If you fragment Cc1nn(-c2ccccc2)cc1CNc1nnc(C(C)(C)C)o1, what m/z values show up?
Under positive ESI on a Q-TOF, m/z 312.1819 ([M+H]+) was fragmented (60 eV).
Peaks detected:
ProductMz = 68.0494 77.0385 78.0461 102.0460 103.0546 104.0494 115.0565 118.0666 119.0603 128.0494 128.0641 129.0601 130.0658 132.0679 143.0597 143.0735 144.0824 155.0620 156.0700 171.0930
intensity = 0.05 1.00 0.04 0.07 0.88 0.09 0.03 0.06 0.03 0.27 0.11 0.08 0.76 0.04 0.05 0.05 0.09 0.06 0.12 0.45
Collision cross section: 182.7
